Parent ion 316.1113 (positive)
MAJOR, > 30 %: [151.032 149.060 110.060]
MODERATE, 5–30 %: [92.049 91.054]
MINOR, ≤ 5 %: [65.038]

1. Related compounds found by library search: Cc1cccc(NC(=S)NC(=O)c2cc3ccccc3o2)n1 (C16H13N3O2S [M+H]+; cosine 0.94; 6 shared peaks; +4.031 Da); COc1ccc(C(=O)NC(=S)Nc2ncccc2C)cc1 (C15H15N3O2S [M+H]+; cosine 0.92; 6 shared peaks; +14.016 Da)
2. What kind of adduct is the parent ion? [M+H]+
3. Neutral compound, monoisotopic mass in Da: 315.1041
4. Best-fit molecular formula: C16H17N3O2S
5. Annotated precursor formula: C16H18N3O2S+
6. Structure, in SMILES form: COc1c(C)cccc1C(=O)NC(=S)Nc1cccc(C)n1
7. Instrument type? Orbitrap ID-X
8. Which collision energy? NCE 60%
